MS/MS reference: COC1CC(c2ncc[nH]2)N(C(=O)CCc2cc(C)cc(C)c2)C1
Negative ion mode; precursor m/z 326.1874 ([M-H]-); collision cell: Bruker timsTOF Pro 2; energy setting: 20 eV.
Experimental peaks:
- Tall (over 30%): 134.0729, 294.1621, 326.1874
- Medium (5 to 30%): 105.0468, 107.0617, 166.0978, 166.1025, 176.1082
- Short (up to 5%): 117.0456
CCS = 185.0
